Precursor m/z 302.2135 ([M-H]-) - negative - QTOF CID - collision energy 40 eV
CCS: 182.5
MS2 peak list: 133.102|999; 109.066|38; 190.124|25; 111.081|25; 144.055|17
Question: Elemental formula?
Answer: C19H29NO2
Question: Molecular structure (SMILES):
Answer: CC(C)c1cccc(CC(=O)NCC2(O)CCCC2(C)C)c1
Question: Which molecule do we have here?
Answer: N-[(1-hydroxy-2,2-dimethylcyclopentyl)methyl]-2-[3-(propan-2-yl)phenyl]acetamide
